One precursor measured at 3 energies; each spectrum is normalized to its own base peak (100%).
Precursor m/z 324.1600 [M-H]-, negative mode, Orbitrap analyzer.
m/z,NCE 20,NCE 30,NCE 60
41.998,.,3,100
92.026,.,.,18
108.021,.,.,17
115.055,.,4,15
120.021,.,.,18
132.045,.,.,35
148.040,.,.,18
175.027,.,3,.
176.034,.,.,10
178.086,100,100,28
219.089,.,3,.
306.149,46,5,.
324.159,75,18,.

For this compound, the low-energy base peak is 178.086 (C10H12NO2-) and the high-energy base peak is 41.998 (CNO-).
What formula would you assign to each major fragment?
306.149 C20H20NO2-, 178.086 C10H12NO2-, 148.040 C8H6NO2-, 132.045 C8H6NO-, 120.021 C7H4O2-, 115.055 C9H7-, 92.026 C6H4O-, 41.998 CNO-
Give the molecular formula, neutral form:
C20H23NO3
Inferred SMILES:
CC(C)Oc1ccc(C(=O)NCC2(O)Cc3ccccc3C2)cc1
